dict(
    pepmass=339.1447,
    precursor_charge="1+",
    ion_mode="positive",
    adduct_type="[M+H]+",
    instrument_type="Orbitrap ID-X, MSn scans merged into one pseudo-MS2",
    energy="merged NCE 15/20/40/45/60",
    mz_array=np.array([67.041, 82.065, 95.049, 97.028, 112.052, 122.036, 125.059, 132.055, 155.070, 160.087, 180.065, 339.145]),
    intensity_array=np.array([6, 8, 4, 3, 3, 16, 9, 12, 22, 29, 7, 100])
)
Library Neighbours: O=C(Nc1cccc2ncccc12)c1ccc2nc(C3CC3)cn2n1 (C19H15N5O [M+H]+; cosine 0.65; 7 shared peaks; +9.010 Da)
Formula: C18H18N4O3
Fragments: 160.087 C9H10N3+, 132.055 C7H6N3+, 125.059 C7H9O2+
Smiles: COc1cc(NC(=O)c2ccc3nc(C4CC4)cn3n2)cc(OC)c1
